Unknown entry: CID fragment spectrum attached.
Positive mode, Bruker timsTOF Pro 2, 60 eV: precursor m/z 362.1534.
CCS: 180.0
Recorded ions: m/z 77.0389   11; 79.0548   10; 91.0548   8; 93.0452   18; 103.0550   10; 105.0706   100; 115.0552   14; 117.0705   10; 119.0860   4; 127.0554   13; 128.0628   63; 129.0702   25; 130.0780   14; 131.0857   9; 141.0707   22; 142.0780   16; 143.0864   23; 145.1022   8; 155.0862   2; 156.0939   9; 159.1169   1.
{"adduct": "[M+H]+", "formula": "C18H23N3O3S", "smiles": "Cc1ccccc1C1(CNc2ncccc2S(N)(=O)=O)CCOCC1"}
